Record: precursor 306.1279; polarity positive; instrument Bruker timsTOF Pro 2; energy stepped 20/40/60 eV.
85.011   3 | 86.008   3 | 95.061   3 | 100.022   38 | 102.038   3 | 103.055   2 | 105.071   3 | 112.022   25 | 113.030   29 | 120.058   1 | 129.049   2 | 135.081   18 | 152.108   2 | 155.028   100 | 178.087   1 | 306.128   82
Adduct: [M+H]+
Neutral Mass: 305.1198
Formula: C15H19N3O2S
Precursor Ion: C15H20N3O2S+
Smiles: COc1ccc(CCNC(=O)NCc2scnc2C)cc1
